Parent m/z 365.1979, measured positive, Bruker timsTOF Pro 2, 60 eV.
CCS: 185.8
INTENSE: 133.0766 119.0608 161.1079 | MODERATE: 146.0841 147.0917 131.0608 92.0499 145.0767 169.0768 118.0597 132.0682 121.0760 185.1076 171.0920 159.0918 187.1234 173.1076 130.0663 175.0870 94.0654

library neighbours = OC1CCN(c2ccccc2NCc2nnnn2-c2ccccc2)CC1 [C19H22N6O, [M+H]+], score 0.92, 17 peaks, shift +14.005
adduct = [M+H]+
formula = C21H24N4O2
name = 1-[2-({[3-(3-methylphenyl)-1,2,4-oxadiazol-5-yl]methyl}amino)phenyl]piperidin-4-ol
smiles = Cc1cccc(-c2noc(CNc3ccccc3N3CCC(O)CC3)n2)c1
